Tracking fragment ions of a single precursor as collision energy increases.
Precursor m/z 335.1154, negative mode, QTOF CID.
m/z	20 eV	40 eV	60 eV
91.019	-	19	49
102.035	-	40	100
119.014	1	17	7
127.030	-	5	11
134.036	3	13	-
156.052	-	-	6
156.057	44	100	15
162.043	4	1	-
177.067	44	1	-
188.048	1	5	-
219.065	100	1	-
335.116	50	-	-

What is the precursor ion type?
[M-H]-
Note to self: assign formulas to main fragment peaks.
177.067 C9H9N2O2-; 156.057 C9H6N3-; 127.030 C8H3N2-; 119.014 C7H3O2-; 102.035 C7H4N-; 91.019 C6H3O-
Give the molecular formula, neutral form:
C18H16N4O3
Q: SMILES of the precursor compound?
COc1cccc(-c2nnc(NCc3cccc(C#N)c3)o2)c1OC
